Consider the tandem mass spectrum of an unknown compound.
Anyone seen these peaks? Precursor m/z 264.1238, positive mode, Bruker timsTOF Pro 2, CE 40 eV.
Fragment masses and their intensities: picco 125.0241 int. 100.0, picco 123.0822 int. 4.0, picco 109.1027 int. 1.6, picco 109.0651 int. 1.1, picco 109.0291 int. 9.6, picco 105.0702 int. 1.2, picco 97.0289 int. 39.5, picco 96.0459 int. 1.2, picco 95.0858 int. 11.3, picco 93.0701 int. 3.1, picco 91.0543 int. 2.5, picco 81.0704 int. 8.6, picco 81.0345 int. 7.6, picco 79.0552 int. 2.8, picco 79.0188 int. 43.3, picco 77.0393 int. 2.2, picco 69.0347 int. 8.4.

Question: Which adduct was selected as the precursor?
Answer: [M+H]+
Question: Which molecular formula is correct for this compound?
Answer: C14H17NO4
Question: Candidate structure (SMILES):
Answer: O=C(CC1=CCCCC1)NCc1ccc(C(=O)O)o1
